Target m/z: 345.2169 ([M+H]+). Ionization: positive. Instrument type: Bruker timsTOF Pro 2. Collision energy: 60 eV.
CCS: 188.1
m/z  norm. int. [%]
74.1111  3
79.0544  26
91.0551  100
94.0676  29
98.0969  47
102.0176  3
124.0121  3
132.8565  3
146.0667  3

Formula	C20H28N2O3
Smiles	N(CC1CCN(C(=O)C2CC(OCc3ccccc3)C2)CC1)C(C)=O
